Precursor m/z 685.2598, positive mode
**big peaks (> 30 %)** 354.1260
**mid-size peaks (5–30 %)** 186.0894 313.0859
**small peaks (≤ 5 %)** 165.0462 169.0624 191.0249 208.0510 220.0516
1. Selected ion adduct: [2M+Na]+
2. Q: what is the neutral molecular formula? C17H21N3O2S
3. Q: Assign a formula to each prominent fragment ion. 220.0516 C8H11N3NaOS+; 186.0894 C10H13NNaO+; 169.0624 C10H10NaO+
4. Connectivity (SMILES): C=CCOc1ccccc1CNC(=O)NCc1nc(C)c(C)s1
5. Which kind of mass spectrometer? Bruker timsTOF Pro 2
6. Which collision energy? 40 eV
7. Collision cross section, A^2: 254.2
